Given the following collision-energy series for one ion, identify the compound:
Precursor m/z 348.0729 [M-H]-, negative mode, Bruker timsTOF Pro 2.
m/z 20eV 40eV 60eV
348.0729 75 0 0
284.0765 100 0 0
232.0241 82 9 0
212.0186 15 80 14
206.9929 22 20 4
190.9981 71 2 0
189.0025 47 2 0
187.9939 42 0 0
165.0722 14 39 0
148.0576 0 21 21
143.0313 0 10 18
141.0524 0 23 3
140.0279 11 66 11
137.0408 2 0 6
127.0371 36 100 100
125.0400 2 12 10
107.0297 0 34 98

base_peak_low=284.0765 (C13H15FNO3S-); base_peak_high=127.0371 (C7H5F2-)
Fragments: 284.0765 C13H15FNO3S-; 212.0186 C9H7FNO2S-; 190.9981 C7H5F2O2S-; 127.0371 C7H5F2-; 107.0297 C7H4F-
Formula: C14H17F2NO5S
Smiles: Cc1cc(F)c(S(=O)(=O)N2CC(C)(C)OCC2C(=O)O)cc1F
Name: 4-(2,5-difluoro-4-methylbenzenesulfonyl)-6,6-dimethylmorpholine-3-carboxylic acid
